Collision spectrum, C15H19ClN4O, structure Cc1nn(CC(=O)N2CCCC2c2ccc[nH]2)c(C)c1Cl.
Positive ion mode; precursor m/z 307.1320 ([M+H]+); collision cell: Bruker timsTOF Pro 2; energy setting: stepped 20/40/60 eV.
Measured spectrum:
'143.038' '999' C6H8ClN2+, '240.090' '715' C11H15ClN3O+, '120.082' '322' C8H10N+, '80.051' '103' C5H6N+, '103.055' '68' C8H7+, '171.033' '64' C7H8ClN2O+, '91.055' '58' C7H7+, '77.040' '55' C6H5+, '93.071' '55' C7H9+, '118.066' '49' C8H8N+, '116.027' '29', '105.058' '26' C7H7N+, '102.011' '25', '307.133' '22' C15H20ClN4O+
